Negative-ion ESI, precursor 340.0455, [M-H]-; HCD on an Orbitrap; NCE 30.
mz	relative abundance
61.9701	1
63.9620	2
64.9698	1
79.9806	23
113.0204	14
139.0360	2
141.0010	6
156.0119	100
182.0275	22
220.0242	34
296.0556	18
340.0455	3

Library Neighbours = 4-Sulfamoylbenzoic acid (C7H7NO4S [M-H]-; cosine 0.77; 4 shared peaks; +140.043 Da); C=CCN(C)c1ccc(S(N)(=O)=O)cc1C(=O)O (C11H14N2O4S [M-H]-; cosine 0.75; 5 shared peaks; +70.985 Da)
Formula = C15H13F2NO4S
Smiles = CC(NS(=O)(=O)c1cccc(C(=O)O)c1)c1cc(F)ccc1F
